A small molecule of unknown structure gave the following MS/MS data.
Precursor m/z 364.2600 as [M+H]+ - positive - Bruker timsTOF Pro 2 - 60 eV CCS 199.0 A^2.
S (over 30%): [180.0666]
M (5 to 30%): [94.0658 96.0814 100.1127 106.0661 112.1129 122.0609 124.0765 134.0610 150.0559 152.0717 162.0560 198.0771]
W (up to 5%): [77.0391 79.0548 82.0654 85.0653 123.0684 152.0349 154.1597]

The [M+H]+ assignment implies a neutral mass of 364.2600 - 1.0073 = 363.2527 Da.
Mass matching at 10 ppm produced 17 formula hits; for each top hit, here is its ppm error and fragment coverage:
C13H33N9OS -0.4 ppm, 73%
C20H33N3O3 +1.5 ppm, 97%
C15H34ClN7O +3.8 ppm, 70%
Going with C20H33N3O3 here - most fragments fit it, +1.5 ppm off, RDBE 6.
Product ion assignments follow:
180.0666 C9H10NO3+, loss of C11H24N2
152.0717 C8H10NO2+, loss of C12H24N2O
150.0559 C8H8NO2+, loss of C12H26N2O
122.0609 C7H8NO+, loss of C13H26N2O2
94.0658 C6H8N+, loss of C14H26N2O3
Everything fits CC1CCN(C(CNC(=O)c2coc(C3CCOCC3)n2)C(C)C)CC1, a C20H33N3O3 molecule.
